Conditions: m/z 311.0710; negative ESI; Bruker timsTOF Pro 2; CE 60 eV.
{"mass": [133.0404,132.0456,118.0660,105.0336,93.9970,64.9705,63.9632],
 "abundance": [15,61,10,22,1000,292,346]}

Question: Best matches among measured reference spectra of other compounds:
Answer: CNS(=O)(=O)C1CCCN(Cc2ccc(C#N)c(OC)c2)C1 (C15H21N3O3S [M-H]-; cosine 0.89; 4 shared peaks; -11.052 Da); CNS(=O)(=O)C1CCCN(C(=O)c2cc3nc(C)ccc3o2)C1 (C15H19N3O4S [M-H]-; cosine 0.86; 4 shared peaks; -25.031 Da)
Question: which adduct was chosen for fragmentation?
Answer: [M-H]-
Question: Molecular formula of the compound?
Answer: C13H16N2O5S
Question: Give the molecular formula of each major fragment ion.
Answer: 132.0456 C8H6NO-, 93.9970 CH4NO2S-, 64.9705 HO2S-, 63.9632 O2S-
Question: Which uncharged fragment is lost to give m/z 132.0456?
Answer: C5H9NO4S
Question: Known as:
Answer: 1-[3-(methylsulfamoyl)benzoyl]pyrrolidine-3-carboxylic acid
Question: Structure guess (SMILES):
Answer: CNS(=O)(=O)c1cccc(C(=O)N2CCC(C(=O)O)C2)c1
